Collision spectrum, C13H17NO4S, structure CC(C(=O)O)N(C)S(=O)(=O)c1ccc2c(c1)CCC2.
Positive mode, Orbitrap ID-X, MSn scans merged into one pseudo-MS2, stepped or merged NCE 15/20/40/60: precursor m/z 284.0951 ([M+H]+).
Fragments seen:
(58.0648,48) "C3H8N+",
(91.0540,45) "C7H7+",
(107.0490,11),
(115.0540,83) "C9H7+",
(116.0618,4) "C9H8+",
(117.0697,12) "C9H9+",
(131.0013,2),
(135.0803,90),
(181.0317,100) "C9H9O2S+",
(224.1263,4),
(238.0896,65) "C12H16NO2S+",
(284.0956,2) "C13H18NO4S+"
